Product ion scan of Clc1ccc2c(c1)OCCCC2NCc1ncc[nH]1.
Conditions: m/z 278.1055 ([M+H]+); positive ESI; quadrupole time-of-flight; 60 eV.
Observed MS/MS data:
s, 30-100%: [77.0382 [C6H5+] / 81.0447 [C4H5N2+] / 115.0545 [C9H7+] / 117.0696 [C9H9+] / 125.0159 [C7H6Cl+] / 131.0497 [C9H7O+] / 141.0109 [C7H6ClO+] / 145.0653 [C10H9O+] / 146.0723]
m, 5-30%: [91.0541 [C7H7+] / 127.0549 [C10H7+]]
